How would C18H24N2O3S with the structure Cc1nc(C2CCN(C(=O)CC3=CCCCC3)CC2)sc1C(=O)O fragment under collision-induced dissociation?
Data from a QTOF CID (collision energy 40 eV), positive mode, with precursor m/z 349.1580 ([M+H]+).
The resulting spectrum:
81.071 [0.07] [C6H9+] 82.066 [0.07] [C5H8N+] 95.086 [0.37] [C7H11+] 140.054 [0.08] [C7H10NS+] 144.012 [0.07] [C5H6NO2S+] 166.069 [0.05] [C9H12NS+] 182.028 [0.04] [C8H8NO2S+] 195.036 [0.05] [C9H9NO2S+] 210.059 [0.73] [C10H12NO2S+] 225.070 [0.15] 227.086 [1.00] 253.065 [0.25] [C11H13N2O3S+]
